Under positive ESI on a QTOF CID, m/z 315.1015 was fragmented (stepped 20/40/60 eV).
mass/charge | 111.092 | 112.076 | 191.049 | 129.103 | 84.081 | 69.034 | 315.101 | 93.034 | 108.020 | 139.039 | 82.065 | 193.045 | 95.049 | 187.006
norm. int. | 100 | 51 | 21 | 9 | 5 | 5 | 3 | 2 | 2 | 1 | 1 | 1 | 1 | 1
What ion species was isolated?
[M+H]+
Neutral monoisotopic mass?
314.0936
m/z 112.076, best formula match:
C6H10NO+
Top-ranked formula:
C13H18N2O5S
Count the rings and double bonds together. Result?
6
Which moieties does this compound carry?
lactam, phenol, methoxy, sulfonamide, benzene ring
Can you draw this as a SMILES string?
C(CN1CCCC1=O)NS(=O)(=O)c1c(O)cccc1OC
